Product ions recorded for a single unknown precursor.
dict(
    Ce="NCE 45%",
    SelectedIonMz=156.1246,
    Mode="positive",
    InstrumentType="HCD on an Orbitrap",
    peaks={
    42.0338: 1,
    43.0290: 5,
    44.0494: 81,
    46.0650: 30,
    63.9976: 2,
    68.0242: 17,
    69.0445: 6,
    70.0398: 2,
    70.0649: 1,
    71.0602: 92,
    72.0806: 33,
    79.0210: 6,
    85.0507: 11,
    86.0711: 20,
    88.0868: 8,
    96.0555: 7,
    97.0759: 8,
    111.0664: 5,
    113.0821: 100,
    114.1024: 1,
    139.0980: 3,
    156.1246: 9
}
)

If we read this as [M+H]+, the neutral should be 156.1246 - 1.0073 = 155.1173 Da.
No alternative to C6H13N5 lies within 5 ppm; its error is +1.5 ppm and RDBE is 3.
My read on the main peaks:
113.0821 C4H9N4+, loss of C2H5N
86.0711 C3H8N3+, loss of C3H6N2
71.0602 C3H7N2+, loss of C3H7N3
46.0650 C2H8N+, loss of C4H6N4
44.0494 C2H6N+, loss of C4H8N4
Best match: (2R)-4-N,4-N,2-trimethyl-1,2-dihydro-1,3,5-triazine-4,6-diamine (C6H13N5), SMILES CC1N=C(N)NC(N(C)C)=N1
